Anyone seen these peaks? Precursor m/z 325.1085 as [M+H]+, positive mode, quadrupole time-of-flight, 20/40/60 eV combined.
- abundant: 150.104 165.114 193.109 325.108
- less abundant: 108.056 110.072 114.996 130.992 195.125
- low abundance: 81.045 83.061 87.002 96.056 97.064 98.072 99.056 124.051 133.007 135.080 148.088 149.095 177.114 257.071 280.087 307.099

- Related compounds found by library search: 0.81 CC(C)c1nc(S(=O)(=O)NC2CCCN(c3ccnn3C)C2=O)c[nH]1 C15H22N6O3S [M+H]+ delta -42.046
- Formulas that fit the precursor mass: C12H16N6O3S (+2.4 ppm), C11H18ClFN4O4 (+3.6 ppm), C7H20ClF2N6O2P (-9.2 ppm); 70 CHNOPSFCl formulas within 10 ppm
- Elemental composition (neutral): C12H16N6O3S
- MS2 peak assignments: 195.125 C9H15N4O+, 193.109 C9H13N4O+, 165.114 C8H13N4+, 150.104 C8H12N3+, 110.072 C5H8N3+
- Candidate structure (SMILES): Cn1nccc1N1CCCC(NS(=O)(=O)c2c[nH]cn2)C1=O
- Identity: N-[1-(1-methyl-1H-pyrazol-5-yl)-2-oxopiperidin-3-yl]-1H-imidazole-4-sulfonamide
